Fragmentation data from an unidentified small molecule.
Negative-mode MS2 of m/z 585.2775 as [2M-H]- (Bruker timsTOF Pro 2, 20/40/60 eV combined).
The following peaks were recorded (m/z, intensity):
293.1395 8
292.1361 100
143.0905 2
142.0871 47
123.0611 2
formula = C16H20FNO3
groups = carboxylic acid, amide, benzene ring, piperidine, aryl fluoride
smiles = Cc1ccc(F)c(CC(=O)N2CCC(CC(=O)O)CC2)c1
name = 2-{1-[2-(2-fluoro-5-methylphenyl)acetyl]piperidin-4-yl}acetic acid
